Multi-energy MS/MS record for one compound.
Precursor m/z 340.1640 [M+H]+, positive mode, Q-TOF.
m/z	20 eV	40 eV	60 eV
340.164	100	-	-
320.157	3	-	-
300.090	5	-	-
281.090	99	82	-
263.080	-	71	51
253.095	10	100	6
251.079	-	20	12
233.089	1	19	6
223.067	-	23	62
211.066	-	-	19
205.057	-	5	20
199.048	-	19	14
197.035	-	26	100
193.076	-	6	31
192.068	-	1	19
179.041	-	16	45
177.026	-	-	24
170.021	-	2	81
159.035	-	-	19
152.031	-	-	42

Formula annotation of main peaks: 281.090 C14H12F3N2O+, 263.080 C14H10F3N2+, 253.095 C13H12F3N2+, 251.079 C13H10F3N2+, 233.089 C13H11F2N2+, 211.066 C13H8FN2+, 205.057 C11H7F2N2+, 199.048 C9H6F3N2+
What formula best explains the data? C17H20F3N3O
Deduced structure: CC(C)NC(=O)C1CCN(c2ccc(C#N)cc2C(F)(F)F)CC1
